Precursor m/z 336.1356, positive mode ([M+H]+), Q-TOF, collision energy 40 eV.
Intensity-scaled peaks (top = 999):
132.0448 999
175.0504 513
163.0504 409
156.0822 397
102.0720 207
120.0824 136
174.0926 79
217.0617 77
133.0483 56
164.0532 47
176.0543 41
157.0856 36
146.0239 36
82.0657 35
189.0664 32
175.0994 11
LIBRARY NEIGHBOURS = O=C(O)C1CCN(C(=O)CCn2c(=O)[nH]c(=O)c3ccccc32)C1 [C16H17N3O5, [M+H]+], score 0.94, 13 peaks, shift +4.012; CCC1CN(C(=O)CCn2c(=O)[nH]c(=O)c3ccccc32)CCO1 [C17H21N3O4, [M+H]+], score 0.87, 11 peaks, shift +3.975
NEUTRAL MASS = 335.1281
FORMULA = C16H18FN3O4
SMILES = c1(=O)[nH]c(=O)n(CCC(=O)N2CC(F)CC2CO)c2ccccc12
